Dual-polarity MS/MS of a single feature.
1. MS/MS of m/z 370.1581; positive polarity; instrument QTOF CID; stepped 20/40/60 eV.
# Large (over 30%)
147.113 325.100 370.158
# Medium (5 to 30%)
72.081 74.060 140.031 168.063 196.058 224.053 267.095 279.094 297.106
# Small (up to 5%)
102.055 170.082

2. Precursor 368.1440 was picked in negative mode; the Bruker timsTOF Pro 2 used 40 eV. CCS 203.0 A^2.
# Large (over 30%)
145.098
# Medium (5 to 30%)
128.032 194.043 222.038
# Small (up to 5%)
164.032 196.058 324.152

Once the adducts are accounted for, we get 369.1508 from 370.1581 as [M+H]+; 369.1513 from 368.1440 as [M-H]-.
- Give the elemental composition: C17H21F2N3O4
- Major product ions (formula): from the [M+H]+ precursor, 325.100 C15H15F2N2O4+; 297.106 C14H15F2N2O3+; 224.053 C11H8F2NO2+; 196.058 C10H8F2NO+; 147.113 C6H15N2O2+
- Propose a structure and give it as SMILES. CN(C)CCN(CC(=O)O)C(=O)C1CCN(c2ccc(F)c(F)c2)C1=O
